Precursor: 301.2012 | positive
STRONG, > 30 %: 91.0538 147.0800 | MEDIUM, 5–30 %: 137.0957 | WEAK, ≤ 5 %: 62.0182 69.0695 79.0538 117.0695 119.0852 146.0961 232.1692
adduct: [M+H]+
neutral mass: 300.1950
formula: C17H24N4O
precursor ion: C17H25N4O+
fragments: 232.1692 C15H22NO+, 147.0800 C10H11O+, 91.0538 C7H7+
diagnostic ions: 91.0538 = benzyl/tropylium
smiles: CCCc1ccc(C(=O)NC(Cn2ccnn2)C(C)C)cc1
instrument: Orbitrap ID-X
collision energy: NCE 60
